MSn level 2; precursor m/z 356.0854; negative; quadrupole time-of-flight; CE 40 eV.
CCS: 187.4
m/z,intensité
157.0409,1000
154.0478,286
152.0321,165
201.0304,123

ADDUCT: [M-H]-
CANDIDATE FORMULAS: C18H13F2N3O3 (+0.5 ppm), C10H20ClF4N3O2S (+7.2 ppm), C15H23Cl2F2NS (+8.5 ppm); 103 CHNOPSFCl formulas within 10 ppm
FORMULA: C18H13F2N3O3
FRAGMENTS: 201.0304 C10H5N2O3-; 157.0409 C9H5N2O-; 154.0478 C8H6F2N-; 152.0321 C8H4F2N-
SMILES: O=C(Cn1c(=O)[nH]c2ccccc2c1=O)N1CCc2c(F)cc(F)cc21
